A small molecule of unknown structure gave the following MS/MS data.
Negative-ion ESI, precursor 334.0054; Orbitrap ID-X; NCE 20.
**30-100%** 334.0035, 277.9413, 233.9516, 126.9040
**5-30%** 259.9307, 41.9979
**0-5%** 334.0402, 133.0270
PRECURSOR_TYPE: [M-H]-
Which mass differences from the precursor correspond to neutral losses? C4H8 (butene) to 277.9413; C5H8O2 (a Boc group, as isobutene + CO2) to 233.9516
Write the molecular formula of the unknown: C10H14IN3O2
SMILES: CC(C)(C)OC(=O)N1Cc2[nH]nc(I)c2C1
